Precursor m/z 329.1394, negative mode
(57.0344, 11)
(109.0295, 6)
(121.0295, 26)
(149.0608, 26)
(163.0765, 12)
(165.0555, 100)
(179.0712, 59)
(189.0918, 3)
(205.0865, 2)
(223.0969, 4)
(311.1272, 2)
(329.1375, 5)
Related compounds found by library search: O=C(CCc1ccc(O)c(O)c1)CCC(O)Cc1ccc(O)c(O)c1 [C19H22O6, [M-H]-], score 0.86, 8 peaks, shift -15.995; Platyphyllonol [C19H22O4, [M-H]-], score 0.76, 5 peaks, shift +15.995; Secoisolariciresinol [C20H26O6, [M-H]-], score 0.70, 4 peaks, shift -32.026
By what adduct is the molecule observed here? [M-H]-
What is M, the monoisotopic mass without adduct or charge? 330.1467
Molecular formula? C19H22O5
Which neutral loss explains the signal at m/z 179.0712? C9H10O2
Rings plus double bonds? 9
Predicted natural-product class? Shikimates and Phenylpropanoids / Diarylheptanoids / Linear diarylheptanoids
Annotation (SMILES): O=C(CCc1ccc(O)cc1)CC(O)CCc1ccc(O)c(O)c1
What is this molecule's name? (5S)-7-(3,4-dihydroxyphenyl)-5-hydroxy-1-(4-hydroxyphenyl)heptan-3-one
Organism(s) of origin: Curcuma kwangsiensis, Alnus japonica
Instrument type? Orbitrap ID-X
CE: NCE 30%
